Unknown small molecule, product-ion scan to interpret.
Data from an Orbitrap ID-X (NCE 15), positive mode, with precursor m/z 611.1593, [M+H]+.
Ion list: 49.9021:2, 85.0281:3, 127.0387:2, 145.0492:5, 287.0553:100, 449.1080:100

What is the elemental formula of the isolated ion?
C27H31O16+
Losses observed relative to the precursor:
C6H10O5 (an anhydrohexose) to 449.1080
Which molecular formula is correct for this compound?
C27H30O16
What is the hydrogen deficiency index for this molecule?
13
Structure, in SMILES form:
O=c1c(OC2OC(CO)C(O)C(O)C2O)c(-c2ccc(O)cc2)oc2cc(OC3OC(CO)C(O)C(O)C3O)cc(O)c12
What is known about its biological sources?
Vicia faba, Trigonella foenum-graecum and 12 more
